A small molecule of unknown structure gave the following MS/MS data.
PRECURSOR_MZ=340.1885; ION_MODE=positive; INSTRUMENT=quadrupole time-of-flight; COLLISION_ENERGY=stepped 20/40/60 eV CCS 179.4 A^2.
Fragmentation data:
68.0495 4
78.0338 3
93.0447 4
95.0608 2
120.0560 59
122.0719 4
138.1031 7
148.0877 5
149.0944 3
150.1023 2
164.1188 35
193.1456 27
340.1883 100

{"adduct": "[M+H]+", "formula": "C17H21N7O", "smiles": "CC(C)c1nc2n(n1)CC(NCc1nc(-c3cccnc3)no1)CC2"}
